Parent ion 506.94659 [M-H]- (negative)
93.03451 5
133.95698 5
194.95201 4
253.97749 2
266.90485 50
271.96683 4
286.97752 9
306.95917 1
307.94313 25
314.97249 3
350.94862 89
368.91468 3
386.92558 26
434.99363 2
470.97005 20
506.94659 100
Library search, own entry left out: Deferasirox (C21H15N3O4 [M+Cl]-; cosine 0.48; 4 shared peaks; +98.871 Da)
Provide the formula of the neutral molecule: C22H12Cl4N2O4
Losses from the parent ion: ClH (hydrogen chloride) to 470.97005
Structural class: Organooxygen compounds / Carbonyl compounds
Canonical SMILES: O=C(c1ccccc1O)c1[nH]c(Cl)c(Cl)c1-n1c(C(=O)c2ccccc2O)cc(Cl)c1Cl
Common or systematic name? Marinopyrrole A
source_family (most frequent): Streptomycetaceae
Which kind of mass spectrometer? Orbitrap ID-X
Energy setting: stepped or merged NCE 20/30/60
